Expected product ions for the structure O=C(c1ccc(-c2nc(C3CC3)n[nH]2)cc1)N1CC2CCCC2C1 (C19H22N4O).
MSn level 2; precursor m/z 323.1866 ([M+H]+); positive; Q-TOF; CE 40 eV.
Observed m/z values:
67.0541:4[C5H7+] 93.0702:4[C7H9+] 95.0858:24[C7H11+] 117.0455:2 138.0919:4[C8H12NO+] 184.0874:26[C11H10N3+] 212.0824:100[C12H10N3O+] 323.1874:13[C19H23N4O+]
